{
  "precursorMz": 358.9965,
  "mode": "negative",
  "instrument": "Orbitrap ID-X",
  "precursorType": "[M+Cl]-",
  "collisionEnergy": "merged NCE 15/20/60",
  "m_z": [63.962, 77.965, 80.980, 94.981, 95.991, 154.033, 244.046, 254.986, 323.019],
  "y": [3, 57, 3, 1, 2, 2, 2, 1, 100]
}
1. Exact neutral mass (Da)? 324.0272
2. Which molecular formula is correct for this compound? C10H16N2O4S3
3. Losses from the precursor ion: ClH (hydrogen chloride) to 323.019
4. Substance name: dorzolamide
5. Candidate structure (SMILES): CCNC1CC(C)S(=O)(=O)c2sc(S(N)(=O)=O)cc21
